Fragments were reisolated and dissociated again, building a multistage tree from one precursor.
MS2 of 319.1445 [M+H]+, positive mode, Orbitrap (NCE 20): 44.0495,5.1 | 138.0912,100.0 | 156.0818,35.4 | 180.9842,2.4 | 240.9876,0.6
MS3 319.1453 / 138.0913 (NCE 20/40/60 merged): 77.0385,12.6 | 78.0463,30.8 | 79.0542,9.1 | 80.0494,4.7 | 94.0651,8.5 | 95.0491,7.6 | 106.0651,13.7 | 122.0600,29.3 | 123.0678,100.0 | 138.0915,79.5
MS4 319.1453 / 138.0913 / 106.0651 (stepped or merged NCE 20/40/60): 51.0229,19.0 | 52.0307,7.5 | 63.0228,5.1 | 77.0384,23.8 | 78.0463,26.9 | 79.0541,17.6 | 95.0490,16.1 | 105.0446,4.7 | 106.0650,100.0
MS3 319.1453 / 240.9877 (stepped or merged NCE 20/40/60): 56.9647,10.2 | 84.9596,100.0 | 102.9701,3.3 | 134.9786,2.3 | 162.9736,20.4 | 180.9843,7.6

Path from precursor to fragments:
C17H20FN2O3+, minus C9H8FNO2 gives C8H12NO+, minus CH4O gives C7H8N+
formula	C17H19FN2O3
smiles	O(CCNC(=O)Nc1cc(C)ccc1OC)c1ccc(F)cc1
